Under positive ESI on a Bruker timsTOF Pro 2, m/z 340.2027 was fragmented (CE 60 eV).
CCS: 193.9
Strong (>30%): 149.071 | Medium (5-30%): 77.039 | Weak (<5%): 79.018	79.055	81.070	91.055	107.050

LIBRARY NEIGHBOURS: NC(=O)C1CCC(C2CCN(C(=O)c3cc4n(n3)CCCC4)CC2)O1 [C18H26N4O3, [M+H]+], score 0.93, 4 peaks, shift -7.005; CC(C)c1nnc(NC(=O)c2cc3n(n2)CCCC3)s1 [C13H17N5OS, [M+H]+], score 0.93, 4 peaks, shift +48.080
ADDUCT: [M+H]+
FORMULA: C20H25N3O2
GROUPS: amide; benzene ring; pyrazole
SMILES: O=C(NC1CCC(Oc2ccccc2)CC1)c1cc2n(n1)CCCC2
